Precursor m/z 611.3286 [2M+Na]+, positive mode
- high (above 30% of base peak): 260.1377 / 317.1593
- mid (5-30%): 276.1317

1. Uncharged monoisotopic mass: 294.1692
2. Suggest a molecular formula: C14H22N4O3
3. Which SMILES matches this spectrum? c1(CNC(=O)N2CCC(C3CCOCC3)C2)nonc1C
4. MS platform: Bruker timsTOF Pro 2
5. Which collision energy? 40 eV
6. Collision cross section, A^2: 249.4
